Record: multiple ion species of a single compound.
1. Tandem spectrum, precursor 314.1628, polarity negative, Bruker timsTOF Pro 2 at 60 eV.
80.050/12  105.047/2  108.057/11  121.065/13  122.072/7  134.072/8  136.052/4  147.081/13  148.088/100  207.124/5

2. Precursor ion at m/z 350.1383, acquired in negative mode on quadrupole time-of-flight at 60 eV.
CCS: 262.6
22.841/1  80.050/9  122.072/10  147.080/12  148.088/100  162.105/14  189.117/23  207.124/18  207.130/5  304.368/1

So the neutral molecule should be 315.1701 from 314.1628 as [M-H]-; 315.1689 from 350.1383 as [M+Cl]-.
- Which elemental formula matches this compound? C16H21N5O2
- Assigned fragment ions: from the [M-H]- precursor, 148.088 C8H10N3-, 134.072 C7H8N3-, 122.072 C6H8N3-, 108.057 C5H6N3-, 80.050 C5H6N-
- Any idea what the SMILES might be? Cc1cc[nH]c1C(=O)NCC1CCC(c2nc(C3CC3)n[nH]2)O1
